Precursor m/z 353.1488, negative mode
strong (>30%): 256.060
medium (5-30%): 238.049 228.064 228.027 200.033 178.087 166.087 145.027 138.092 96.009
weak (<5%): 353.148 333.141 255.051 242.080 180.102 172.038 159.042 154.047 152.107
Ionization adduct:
[M-H]-
Formula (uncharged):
C18H21F3N2O2
Inferred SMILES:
O=C(NCc1ccc(C(F)(F)F)cc1)C1CC(=O)N(C2CCCC2)C1
Which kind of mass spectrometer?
Bruker timsTOF Pro 2
Collision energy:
40 eV
Collision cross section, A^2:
188.5
